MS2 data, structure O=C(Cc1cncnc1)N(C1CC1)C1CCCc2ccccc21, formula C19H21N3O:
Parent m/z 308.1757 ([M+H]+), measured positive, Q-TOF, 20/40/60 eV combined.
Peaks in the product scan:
m=178.0985;h=100
m=131.0865;h=87
m=308.1759;h=47
m=91.0548;h=33
m=121.0404;h=18
m=94.0538;h=17
m=116.0628;h=7
m=129.0707;h=7
